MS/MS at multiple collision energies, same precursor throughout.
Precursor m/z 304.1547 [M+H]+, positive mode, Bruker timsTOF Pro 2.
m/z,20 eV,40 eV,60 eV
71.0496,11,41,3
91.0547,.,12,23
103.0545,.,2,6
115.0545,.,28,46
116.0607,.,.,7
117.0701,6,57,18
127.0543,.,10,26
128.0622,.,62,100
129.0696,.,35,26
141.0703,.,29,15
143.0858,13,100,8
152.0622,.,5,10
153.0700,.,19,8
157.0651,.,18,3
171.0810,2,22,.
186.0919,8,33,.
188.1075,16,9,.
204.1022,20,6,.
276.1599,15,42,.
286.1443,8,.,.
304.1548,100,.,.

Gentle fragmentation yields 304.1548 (C17H22NO4+) as the main ion, while stronger fragmentation makes 128.0622 (C10H8+) the main ion.
Fragments: 276.1599 C16H22NO3+; 204.1022 C12H14NO2+; 188.1075 C12H14NO+; 186.0919 C12H12NO+; 171.0810 C12H11O+; 157.0651 C11H9O+; 153.0700 C12H9+; 143.0858 C11H11+
Formula: C17H21NO4
Smiles: C1CC1(OC)C(=O)N1CCC(c2ccccc2C(=O)O)CC1
Name: 2-[1-(1-methoxycyclopropanecarbonyl)piperidin-4-yl]benzoic acid
